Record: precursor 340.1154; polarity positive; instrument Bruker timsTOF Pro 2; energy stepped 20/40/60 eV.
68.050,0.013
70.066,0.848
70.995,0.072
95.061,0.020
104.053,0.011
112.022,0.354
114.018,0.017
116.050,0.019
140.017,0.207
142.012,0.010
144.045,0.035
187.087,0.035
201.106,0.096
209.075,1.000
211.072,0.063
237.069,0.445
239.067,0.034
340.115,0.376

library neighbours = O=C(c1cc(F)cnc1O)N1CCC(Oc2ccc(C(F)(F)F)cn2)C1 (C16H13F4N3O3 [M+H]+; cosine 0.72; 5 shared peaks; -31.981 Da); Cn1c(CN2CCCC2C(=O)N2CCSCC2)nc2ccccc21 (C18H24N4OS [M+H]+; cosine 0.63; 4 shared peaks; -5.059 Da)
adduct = [M+H]+
neutral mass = 339.1075
formula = C15H21N3O2S2
smiles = Cc1nc(CC(=O)N2CCCC2C(=O)N2CCSCC2)cs1
name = 2-(2-methyl-1,3-thiazol-4-yl)-1-[2-(thiomorpholine-4-carbonyl)pyrrolidin-1-yl]ethan-1-one
